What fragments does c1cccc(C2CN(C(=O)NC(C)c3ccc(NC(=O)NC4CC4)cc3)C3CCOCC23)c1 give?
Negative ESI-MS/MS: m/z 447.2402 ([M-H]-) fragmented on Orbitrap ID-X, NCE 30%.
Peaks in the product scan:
m/z,relative abundance,annotation
41.9981,63,CNO-
118.0657,100,C8H8N-
201.1026,21,C12H13N2O-
245.1288,30,C14H17N2O2-
